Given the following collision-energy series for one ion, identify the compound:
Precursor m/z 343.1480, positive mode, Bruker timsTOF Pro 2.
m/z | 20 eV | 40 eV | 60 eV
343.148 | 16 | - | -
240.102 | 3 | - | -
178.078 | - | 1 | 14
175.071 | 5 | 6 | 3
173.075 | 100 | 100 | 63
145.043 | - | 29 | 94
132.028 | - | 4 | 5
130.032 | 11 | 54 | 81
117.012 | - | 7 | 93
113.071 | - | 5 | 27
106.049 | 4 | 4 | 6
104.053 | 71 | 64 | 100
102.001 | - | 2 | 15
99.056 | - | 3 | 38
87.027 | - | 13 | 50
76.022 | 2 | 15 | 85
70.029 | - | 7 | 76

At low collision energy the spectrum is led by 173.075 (C7H13N2OS+); at high energy, 104.053 (C4H10NS+) takes over.
1. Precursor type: [M+H]+
2. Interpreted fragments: 178.078 C14H10+, 173.075 C7H13N2OS+, 145.043 C5H9N2OS+, 130.032 C5H8NOS+, 117.012 C3H5N2OS+, 113.071 C5H9N2O+, 104.053 C4H10NS+, 102.001 C3H4NOS+
3. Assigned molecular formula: C19H22N2O2S
4. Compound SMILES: O=C(NCCOc1ccccc1-c1ccccc1)N1CCSCC1
5. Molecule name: N-(2-{[1,1'-biphenyl]-2-yloxy}ethyl)thiomorpholine-4-carboxamide
